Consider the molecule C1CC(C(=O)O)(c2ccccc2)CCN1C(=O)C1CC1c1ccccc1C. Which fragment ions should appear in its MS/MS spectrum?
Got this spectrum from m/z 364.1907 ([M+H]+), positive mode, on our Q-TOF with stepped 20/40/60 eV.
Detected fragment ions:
major (over 30%) at m/z 115.0550 [C9H7+] / 131.0864 [C10H11+] / 141.0707 [C11H9+] / 144.0579 [C10H8O+] / 159.0812 [C11H11O+] / 160.1128 [C11H14N+] / 206.1183 [C12H16NO2+] / 318.1864 [C22H24NO+] / 364.1912 [C23H26NO3+].
moderate (5 to 30%) at m/z 91.0551 [C7H7+] / 116.0626 [C9H8+] / 188.1075 [C12H14NO+] / 204.1024 [C12H14NO2+] / 232.0974 [C13H14NO3+].
Ion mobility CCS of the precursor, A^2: 193.3
